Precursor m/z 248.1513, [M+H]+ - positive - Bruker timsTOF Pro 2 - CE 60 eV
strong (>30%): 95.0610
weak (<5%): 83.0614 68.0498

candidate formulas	C12H17N5O (+2.9 ppm), C11H22ClN3O (-4.5 ppm), C7H17F4N5 (+8.2 ppm); 7 CHNOPSFCl formulas within 10 ppm
formula	C12H17N5O
fragments	95.0610 C5H7N2+, 83.0614 C4H7N2+
smiles	C(=O)(Cn1cc(C)cn1)N(C)Cc1nccn1C
